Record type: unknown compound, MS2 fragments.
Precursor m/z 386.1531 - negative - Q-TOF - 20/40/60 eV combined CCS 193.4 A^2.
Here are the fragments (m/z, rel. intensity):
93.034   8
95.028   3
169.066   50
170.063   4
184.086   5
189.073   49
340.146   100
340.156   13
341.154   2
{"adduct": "[M+HCOO]-", "neutral_mass": "341.1540", "precursor_ion": "C20H21FN3O4-", "fragments": "340.146 C19H19FN3O2-; 189.073 C12H10FO-; 169.066 C12H9O-; 93.034 C6H5O-", "neutral_losses": "CH2O2 (formic acid from the adduct) to 340.146", "formula": "C19H20FN3O2", "rdbe": "11", "groups": "amide; benzene ring; furan; imidazole; aryl fluoride", "smiles": "O=C(CCc1ccc(-c2ccccc2F)o1)NCCCn1ccnc1"}
